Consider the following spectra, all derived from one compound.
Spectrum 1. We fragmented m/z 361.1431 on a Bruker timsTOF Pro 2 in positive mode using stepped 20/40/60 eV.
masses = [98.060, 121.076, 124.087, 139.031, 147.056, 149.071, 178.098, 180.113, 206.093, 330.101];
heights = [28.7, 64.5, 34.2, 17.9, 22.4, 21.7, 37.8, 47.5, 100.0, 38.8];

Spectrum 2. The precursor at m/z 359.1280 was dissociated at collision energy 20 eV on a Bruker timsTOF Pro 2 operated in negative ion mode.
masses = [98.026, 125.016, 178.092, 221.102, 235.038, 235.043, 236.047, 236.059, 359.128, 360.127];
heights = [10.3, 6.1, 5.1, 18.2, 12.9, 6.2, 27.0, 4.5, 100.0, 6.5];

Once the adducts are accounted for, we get 360.1358 from 361.1431 as [M+H]+; 360.1353 from 359.1280 as [M-H]-.
{"formula": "C18H21ClN4O2", "fragments": "from the [M+H]+ precursor, 330.101 C17H17ClN3O2+; 206.093 C10H12N3O2+; 180.113 C9H14N3O+; 178.098 C9H12N3O+; 121.076 C7H9N2+", "smiles": "n1cc(C2C(C(=O)NCCc3cccc(Cl)c3)CC(=O)N2C)cn1C"}
